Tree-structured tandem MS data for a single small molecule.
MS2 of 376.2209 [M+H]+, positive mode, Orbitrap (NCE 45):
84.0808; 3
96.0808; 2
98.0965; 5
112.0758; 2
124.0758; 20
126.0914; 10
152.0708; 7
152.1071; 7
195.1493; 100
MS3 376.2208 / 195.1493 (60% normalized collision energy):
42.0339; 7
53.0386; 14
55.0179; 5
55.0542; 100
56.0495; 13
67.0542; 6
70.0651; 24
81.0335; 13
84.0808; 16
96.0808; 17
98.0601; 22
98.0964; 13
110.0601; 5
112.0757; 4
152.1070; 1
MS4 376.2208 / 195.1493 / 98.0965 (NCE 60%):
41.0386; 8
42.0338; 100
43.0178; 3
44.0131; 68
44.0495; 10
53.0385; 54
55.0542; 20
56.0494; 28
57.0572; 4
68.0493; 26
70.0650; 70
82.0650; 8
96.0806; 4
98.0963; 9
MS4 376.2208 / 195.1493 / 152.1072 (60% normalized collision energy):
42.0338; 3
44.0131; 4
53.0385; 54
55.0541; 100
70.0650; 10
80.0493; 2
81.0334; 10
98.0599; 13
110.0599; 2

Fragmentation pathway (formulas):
C18H29F3N3O2+, minus C7H10F3NO gives C11H19N2O+, minus C5H7NO gives C6H12N+
C18H29F3N3O2+, minus C7H10F3NO gives C11H19N2O+, minus C2H5N gives C9H14NO+
Formula: C18H28F3N3O2
Smiles: O=C(NCC1CC1)C1CCCN(CC(=O)N2CCCC(C(F)(F)F)C2)C1
